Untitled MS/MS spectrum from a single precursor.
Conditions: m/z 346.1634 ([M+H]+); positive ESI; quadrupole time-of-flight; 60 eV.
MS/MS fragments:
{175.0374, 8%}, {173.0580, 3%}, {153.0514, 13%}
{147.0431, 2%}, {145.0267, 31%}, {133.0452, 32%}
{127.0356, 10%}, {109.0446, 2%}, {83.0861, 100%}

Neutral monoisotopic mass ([M+H]+): 346.1634 - 1.0073 = 345.1561 Da
Got 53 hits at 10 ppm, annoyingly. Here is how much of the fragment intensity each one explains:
C12H20FN7O4 +0.1 ppm, 100%
C17H22F3NO3 +2.7 ppm, 100%
C15H19N7O3 +3.4 ppm, 99%
C20H21F2NO2 +6.0 ppm, 100%
Explained-intensity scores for C17H22F3NO3 and C12H20FN7O4 are indistinguishable; the molecular formula is C17H22F3NO3 (+2.7 ppm, RDBE 6).
Peak-by-peak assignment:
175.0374 C8H6F3O+, loss of C9H17NO2
153.0514 C9H7F2+, loss of C8H16FNO3
145.0267 C7H4F3+, loss of C10H19NO3
127.0356 C7H5F2+, loss of C10H18FNO3
83.0861 C6H11+, loss of C11H12F3NO3
Identification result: N-{2-hydroxy-3-[4-(trifluoromethyl)phenoxy]propyl}cyclohexanecarboxamide (C17H22F3NO3) with SMILES OC(CNC(=O)C1CCCCC1)COc1ccc(C(F)(F)F)cc1.
